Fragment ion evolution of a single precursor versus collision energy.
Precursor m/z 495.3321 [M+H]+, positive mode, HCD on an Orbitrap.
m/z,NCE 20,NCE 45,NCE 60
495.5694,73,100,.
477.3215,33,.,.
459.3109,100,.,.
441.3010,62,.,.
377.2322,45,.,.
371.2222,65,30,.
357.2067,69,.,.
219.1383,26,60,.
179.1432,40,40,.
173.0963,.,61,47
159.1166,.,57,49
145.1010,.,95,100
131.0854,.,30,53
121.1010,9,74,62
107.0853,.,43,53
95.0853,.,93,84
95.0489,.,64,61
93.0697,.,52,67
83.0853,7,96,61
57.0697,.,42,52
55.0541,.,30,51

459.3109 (C28H43O5+) is most intense at low collision energy but is overtaken by 145.1010 (C11H13+) at high collision energy.
Q: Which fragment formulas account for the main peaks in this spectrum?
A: 477.3215 C28H45O6+; 459.3109 C28H43O5+; 441.3010 C28H41O4+; 377.2322 C22H33O5+; 371.2222 C23H31O4+; 357.2067 C22H29O4+; 219.1383 C14H19O2+; 179.1432 C12H19O+
Q: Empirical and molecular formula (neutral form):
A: C28H46O7
Q: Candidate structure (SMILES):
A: CC(O)(CC(O)C(C)(O)C1CCC2(O)C3=CC(=O)C4CC(O)C(O)CC4(C)C3CCC12C)C(C)C
Q: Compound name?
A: Panuosterone
Q: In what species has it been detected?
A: Tapinella panuoides
